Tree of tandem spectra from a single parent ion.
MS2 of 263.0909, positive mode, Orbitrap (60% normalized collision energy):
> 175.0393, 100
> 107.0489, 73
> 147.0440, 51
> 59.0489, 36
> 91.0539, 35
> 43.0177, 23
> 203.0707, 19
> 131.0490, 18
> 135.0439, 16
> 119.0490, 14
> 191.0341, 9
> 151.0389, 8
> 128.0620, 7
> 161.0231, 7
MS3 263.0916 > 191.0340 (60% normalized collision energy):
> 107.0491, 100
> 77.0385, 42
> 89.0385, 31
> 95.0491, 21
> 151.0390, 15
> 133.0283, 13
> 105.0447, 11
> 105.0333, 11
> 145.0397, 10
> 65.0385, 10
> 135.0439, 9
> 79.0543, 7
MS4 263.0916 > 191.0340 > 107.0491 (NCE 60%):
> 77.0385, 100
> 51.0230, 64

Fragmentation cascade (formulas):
C14H15O5+ -(C4H8O)-> C10H7O4+
Q: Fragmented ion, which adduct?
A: [M+H]+
Q: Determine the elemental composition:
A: C14H14O5
Q: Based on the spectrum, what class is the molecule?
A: Coumarins and derivatives / Pyranocoumarins
Q: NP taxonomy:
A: Shikimates and Phenylpropanoids > Coumarins
Q: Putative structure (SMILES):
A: c1cc2c(c3oc(=O)ccc13)C(O)C(O)C(C)(C)O2
Q: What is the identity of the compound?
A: Khellactone
